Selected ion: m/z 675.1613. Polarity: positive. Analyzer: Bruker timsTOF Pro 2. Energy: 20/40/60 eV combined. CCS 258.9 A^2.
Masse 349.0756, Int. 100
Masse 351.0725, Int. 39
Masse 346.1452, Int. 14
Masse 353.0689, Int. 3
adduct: [2M+Na]+
neutral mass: 326.0856
formula: C15H19ClN2O2S
